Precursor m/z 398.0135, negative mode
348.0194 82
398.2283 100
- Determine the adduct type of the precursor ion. [M+Cl]-
- Suggest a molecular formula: C16H14ClN3O3S
- Assigned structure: n1cn(CCNC(=O)c2ccc(Cl)cc2OC)c(=O)c2sccc12
- MS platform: Orbitrap ID-X
- Which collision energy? NCE 15
